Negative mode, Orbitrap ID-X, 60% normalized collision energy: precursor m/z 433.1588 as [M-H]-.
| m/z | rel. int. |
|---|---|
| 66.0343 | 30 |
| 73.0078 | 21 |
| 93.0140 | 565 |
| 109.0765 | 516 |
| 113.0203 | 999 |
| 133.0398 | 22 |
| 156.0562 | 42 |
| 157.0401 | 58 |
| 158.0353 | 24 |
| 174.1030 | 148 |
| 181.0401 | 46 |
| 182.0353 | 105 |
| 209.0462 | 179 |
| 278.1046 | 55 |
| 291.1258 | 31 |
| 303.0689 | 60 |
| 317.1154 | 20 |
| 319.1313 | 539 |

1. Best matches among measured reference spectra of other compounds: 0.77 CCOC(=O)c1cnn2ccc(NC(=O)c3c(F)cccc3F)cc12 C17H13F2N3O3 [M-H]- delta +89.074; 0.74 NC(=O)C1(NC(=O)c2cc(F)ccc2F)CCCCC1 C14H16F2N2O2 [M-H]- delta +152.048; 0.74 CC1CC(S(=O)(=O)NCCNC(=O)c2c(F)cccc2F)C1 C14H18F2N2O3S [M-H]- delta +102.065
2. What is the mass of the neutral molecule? 434.1667
3. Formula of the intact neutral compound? C23H20F2N6O
4. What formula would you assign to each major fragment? 319.1313 C17H15N6O-; 113.0203 C6H3F2-; 93.0140 C6H2F-
5. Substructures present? amide, aniline nitrogen, benzene ring, pyrazole, aryl fluoride
6. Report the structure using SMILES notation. Cc1nn(-c2ccc(Nc3ccc(NC(=O)c4c(F)cccc4F)cc3)nn2)c(C)c1C
